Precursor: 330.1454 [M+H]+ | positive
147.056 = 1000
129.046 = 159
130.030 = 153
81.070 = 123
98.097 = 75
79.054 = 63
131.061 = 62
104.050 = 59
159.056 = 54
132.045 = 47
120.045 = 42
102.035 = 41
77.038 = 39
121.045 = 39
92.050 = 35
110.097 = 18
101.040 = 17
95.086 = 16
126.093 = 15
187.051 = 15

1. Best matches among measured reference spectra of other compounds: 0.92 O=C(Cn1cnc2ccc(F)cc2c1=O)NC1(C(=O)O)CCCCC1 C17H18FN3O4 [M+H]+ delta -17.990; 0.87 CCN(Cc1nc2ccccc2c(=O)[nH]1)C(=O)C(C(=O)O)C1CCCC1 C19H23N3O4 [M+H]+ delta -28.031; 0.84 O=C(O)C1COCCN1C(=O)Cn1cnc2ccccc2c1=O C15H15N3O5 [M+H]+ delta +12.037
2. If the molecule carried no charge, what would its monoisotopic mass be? 329.1376
3. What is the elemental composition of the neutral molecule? C17H19N3O4
4. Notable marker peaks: 77.038 = phenyl
5. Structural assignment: O=C(Cn1cnc2ccccc2c1=O)NC1(C(=O)O)CCCCC1
6. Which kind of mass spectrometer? Bruker timsTOF Pro 2
7. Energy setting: 60 eV
8. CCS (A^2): 179.6
